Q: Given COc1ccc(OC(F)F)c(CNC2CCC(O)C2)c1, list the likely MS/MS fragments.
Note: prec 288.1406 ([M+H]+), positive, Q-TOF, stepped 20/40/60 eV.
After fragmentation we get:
83.0296 (rel. int. 23)
91.0547 (rel. int. 14)
95.0294 (rel. int. 4)
96.0373 (rel. int. 20)
109.0451 (rel. int. 63)
121.0651 (rel. int. 7)
124.0323 (rel. int. 5)
137.0601 (rel. int. 8)
139.0557 (rel. int. 88)
187.0569 (rel. int. 98)
270.1305 (rel. int. 6)
288.1412 (rel. int. 100)
CCS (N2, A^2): 162.9
